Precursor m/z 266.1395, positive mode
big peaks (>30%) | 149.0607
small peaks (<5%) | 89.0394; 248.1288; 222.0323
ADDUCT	[M+H]+
CANDIDATE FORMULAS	C11H20FNO5 (-1.2 ppm), C7H16F5N5 (-1.4 ppm), C14H19NO4 (+3.1 ppm); 14 CHNOPSFCl formulas within 10 ppm
FORMULA	C14H19NO4
FRAGMENTS	149.0607 C9H9O2+
SMILES	C(CC(=O)O)N(CC)C(=O)c1ccc(COC)cc1
NAME	3-{N-ethyl-1-[4-(methoxymethyl)phenyl]formamido}propanoic acid
INSTRUMENT	Bruker timsTOF Pro 2
COLLISION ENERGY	20 eV
CCS	162.6
